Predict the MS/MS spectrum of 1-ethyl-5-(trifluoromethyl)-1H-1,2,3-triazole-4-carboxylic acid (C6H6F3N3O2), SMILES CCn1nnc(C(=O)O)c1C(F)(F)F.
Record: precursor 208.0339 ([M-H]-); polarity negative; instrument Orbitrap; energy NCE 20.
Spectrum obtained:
# Big peaks, 30-100%
75.005 / 95.011 / 106.998 / 113.021 / 136.012 / 164.043
# Mid-size peaks, 5-30%
68.995
